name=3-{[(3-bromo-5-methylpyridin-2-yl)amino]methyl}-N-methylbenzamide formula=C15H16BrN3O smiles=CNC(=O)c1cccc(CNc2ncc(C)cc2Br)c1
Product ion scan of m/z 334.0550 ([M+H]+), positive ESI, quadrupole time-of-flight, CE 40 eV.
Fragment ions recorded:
"ProductMz","RA","ion"
"91.0545","27","C7H7+"
"119.0498","100","C8H7O+"
"120.0815","16","C8H10N+"
"148.0764","71","C9H10NO+"
"168.0815","7",""
"169.0892","7",""
"169.9608","8","C6H5BrN+"
"195.0919","7","C13H11N2+"
"196.0992","4","C13H12N2+"
"196.9703","4","C7H6BrN2+"
"198.9871","8","C7H8BrN2+"
"274.0108","4","C13H11BrN2+"
"275.0177","13","C13H12BrN2+"
"303.0128","14","C14H12BrN2O+"
Collision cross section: 169.0
